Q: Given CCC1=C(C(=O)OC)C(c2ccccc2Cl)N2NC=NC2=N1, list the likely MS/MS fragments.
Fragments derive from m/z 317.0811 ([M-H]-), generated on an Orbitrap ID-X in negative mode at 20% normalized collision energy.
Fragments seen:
mz = [205.0721,285.0538,287.0696,317.0800];
rel_int = [0.418,0.056,0.119,1.000];
